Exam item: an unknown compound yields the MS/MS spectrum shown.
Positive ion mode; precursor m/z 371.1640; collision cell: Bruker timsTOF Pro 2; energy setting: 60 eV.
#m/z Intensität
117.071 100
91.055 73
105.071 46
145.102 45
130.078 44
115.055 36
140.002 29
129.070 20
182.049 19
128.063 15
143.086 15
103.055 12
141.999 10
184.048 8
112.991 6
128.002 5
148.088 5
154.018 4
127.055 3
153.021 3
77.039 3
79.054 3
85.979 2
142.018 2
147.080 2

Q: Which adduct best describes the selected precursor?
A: [M+H]+
Q: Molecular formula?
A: C20H23ClN4O
Q: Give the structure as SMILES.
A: O=C(NCC1CCCc2ccccc21)c1nc(N2CCCC2)ncc1Cl
